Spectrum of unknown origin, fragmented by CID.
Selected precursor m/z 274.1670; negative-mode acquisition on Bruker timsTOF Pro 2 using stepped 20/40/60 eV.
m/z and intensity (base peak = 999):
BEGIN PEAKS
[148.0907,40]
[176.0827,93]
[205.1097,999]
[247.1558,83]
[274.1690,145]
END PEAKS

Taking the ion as [M-H]-, the neutral mass is 274.1670 + 1.0073 = 275.1743 Da.
The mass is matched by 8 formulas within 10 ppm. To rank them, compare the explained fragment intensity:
C14H21N5O -1.2 ppm, 100%
C9H21F4N5 +3.5 ppm, 97%
C12H26N3O2P -7.2 ppm, 92%
Result: C14H21N5O explains the most MS/MS signal at -1.2 ppm, RDBE 7.
Peak-by-peak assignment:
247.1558 C13H19N4O-, loss of hydrogen cyanide (CHN)
205.1097 C10H13N4O-, loss of C4H7N
176.0827 C9H10N3O-, loss of C5H10N2
For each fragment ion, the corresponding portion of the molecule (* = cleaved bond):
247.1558 *C(C)(C)CNC(=O)NCC1CCc2nccn2C1
205.1097 *CNC(=O)NCC1CCc2nccn2C1
176.0827 *C(=O)NCC1CCc2nccn2C1
Best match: CC(C)(C#N)CNC(=O)NCC1CCc2nccn2C1 [C14H21N5O]
